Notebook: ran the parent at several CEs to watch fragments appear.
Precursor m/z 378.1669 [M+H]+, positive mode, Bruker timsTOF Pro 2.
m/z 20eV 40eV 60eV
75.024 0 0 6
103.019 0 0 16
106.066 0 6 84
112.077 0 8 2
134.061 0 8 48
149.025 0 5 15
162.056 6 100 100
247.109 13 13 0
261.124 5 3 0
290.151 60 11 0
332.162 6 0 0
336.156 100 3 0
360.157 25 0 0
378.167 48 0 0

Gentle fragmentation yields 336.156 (C16H22N3O5+) as the main ion, while stronger fragmentation makes 162.056 (C9H8NO2+) the main ion.
FRAGMENTS: 360.157 C18H22N3O5+, 336.156 C16H22N3O5+, 290.151 C15H20N3O3+, 247.109 C13H15N2O3+, 162.056 C9H8NO2+, 134.061 C8H8NO+, 106.066 C7H8N+, 103.019 C7H3O+
FORMULA: C18H23N3O6
SMILES: C(C1CN(C(=O)c2cccc(C(=O)NC)c2)CCO1)N(CC(=O)O)C(C)=O
